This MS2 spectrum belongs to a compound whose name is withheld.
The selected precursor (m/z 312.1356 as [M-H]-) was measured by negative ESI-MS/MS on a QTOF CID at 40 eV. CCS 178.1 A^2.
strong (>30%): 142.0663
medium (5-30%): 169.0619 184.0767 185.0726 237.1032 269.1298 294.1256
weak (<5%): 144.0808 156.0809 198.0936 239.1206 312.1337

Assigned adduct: [M-H]-. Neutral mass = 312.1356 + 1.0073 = 313.1429 Da.
My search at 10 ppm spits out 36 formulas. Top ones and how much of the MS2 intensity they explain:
C9H21ClFN7O2 -0.2 ppm, 100%
C17H19N3O3 +0.8 ppm, 100%
C10H19N9OS -1.4 ppm, 100%
C11H20N7O2P +4.0 ppm, 100%
C10H16FN9O2 +5.7 ppm, 100%
Tied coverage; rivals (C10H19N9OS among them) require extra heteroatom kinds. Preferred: C17H19N3O3, +0.8 ppm, RDBE 10.
Explained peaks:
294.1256 C17H16N3O2-, loss of water (H2O)
269.1298 C16H17N2O2-, loss of isocyanic acid (CHNO)
239.1206 C15H15N2O-, loss of C2H3NO2
237.1032 C15H13N2O-, loss of C2H5NO2
185.0726 C11H9N2O-, loss of C6H9NO2
169.0619 C7H9N2O3-, loss of C10H9N
142.0663 C10H8N-, loss of C7H10N2O3
Here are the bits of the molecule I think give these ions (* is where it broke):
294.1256 *CCC(CC*)(NC(=O)c1ccc2nccc(C)c2c1)C(N)=O
269.1298 *C1(NC(=O)c2ccc3nccc(C)c3c2)CCOCC1
185.0726 *NC(=O)c1ccc2nccc(C)c2c1
169.0619 *C(=O)NC1(C(N)=O)CCOCC1
Hence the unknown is c12ccc(C(=O)NC3(C(N)=O)CCOCC3)cc1c(C)ccn2, corresponding to C17H19N3O3.
